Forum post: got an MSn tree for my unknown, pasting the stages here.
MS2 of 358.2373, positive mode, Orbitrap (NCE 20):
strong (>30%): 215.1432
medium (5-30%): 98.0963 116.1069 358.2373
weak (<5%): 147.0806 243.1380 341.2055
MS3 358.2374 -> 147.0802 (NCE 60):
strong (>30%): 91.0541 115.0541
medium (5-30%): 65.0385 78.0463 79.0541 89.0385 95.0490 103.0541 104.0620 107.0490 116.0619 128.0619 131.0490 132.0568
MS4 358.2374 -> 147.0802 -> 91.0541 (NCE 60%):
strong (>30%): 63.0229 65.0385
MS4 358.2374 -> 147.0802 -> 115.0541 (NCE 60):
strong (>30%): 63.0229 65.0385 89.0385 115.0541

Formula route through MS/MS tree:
C22H32NO3+ -(C12H21NO2)-> C10H11O+ -(C3H4O)-> C7H7+
C22H32NO3+ -(C12H21NO2)-> C10H11O+ -(CH4O)-> C9H7+
{"adduct": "[M+H]+", "formula": "C22H31NO3", "smiles": "COc1cccc(CC2(C(=O)NC3CCCCC3O)CC3CCC2C3)c1"}
